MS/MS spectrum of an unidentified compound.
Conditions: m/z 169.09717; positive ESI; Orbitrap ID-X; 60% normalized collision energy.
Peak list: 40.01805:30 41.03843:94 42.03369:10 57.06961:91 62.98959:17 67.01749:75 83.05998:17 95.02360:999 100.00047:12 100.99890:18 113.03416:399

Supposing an [M+H]+ ion, M works out to 169.09717 - 1.0073 = 168.0899 Da.
Tolerance 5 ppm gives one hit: C8H12N2O2, mass error +0.1 ppm, RDBE 4.
Identify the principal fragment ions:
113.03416 C4H5N2O2+, loss of C4H8
95.02360 C4H3N2O+, loss of C4H10O
57.06961 C4H9+, loss of C4H4N2O2; butyl cation
41.03843 C3H5+, loss of C5H8N2O2
Cleaved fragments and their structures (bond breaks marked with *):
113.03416 *n1ccc(C(=O)O)n1
95.02360 *C(=O)c1ccn(*)n1
57.06961 *C(C)CC
Verdict: CCC(C)n1ccc(C(=O)O)n1 (formula C8H12N2O2).
